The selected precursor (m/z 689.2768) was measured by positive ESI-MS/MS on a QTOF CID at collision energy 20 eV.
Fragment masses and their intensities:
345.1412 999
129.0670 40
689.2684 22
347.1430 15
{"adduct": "[2M+H]+", "formula": "C19H18F2N2O2", "fragments": "345.1412 C19H19F2N2O2+; 129.0670 C5H9N2O2+", "smiles": "O=C1CCC(C(=O)NC(Cc2cccc(F)c2)c2cccc(F)c2)N1"}
